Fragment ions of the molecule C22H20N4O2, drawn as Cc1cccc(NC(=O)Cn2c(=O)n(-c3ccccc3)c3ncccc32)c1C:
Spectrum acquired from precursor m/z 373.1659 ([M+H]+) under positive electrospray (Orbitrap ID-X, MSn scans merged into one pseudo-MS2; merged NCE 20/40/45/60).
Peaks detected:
224.0819 100 C13H10N3O+
78.0337 74
373.1655 41 C22H21N4O2+
196.0868 26 C12H10N3+
51.0229 16
212.0819 11 C12H10N3O+
93.0446 7
197.0709 5
208.0870 3 C13H10N3+
105.0446 3
181.0760 3
77.0385 3 C6H5+
93.0572 3
96.0442 2
182.0839 2
